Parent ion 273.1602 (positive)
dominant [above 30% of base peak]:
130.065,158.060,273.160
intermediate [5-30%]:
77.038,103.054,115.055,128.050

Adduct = [M+H]+
Candidate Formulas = C16H20N2O2 (+1.6 ppm), C11H21ClN6 (+4.8 ppm), C15H25ClO2 (-5.1 ppm); 13 CHNOPSFCl formulas within 10 ppm
Formula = C16H20N2O2
Smiles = CC(NCc1cc2ccccc2nc1O)C1CCCO1
Name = 3-({[1-(oxolan-2-yl)ethyl]amino}methyl)quinolin-2-ol
Instrument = Bruker timsTOF Pro 2
Collision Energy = 20/40/60 eV combined
Ccs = 164.9
